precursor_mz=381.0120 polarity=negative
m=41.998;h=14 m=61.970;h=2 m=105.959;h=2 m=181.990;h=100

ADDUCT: [M-H]-
FORMULA: C16H12ClFN2O4S
FRAGMENTS: 41.998 CNO-
SMILES: CC(C(=O)Nc1ccc(F)c(Cl)c1)N1C(=O)c2ccccc2S1(=O)=O
INSTRUMENT: Orbitrap ID-X
COLLISION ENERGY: NCE 60%
